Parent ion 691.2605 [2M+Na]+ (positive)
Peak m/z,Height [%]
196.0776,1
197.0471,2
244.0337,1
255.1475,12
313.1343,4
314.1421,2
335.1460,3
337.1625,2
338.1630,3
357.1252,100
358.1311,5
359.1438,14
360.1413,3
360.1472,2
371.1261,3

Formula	C17H22N2O3S
Groups	carboxylic acid, amide, piperidine, thiazole
Smiles	O=C(O)c1cnc(C2CCN(C(=O)CC3=CCCCC3)CC2)s1
Instrument	Bruker timsTOF Pro 2
Collision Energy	stepped 20/40/60 eV
Ccs	248.2
